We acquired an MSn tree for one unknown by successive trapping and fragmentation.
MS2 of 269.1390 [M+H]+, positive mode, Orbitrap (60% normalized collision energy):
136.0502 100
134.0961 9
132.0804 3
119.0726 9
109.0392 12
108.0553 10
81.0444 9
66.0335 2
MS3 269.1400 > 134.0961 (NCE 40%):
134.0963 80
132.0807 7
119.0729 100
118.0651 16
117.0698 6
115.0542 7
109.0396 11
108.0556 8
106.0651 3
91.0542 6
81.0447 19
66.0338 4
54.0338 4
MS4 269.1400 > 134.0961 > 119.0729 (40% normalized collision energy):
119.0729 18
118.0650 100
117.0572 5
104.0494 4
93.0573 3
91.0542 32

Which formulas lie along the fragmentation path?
C15H17N4O+ -(C6H5N3O)-> C9H12N+ -(CH3)-> C8H9N+
{"formula": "C15H16N4O", "smiles": "Cc1ccc2c(c1)CCN2C(=O)Nc1cnc(C)nc1"}
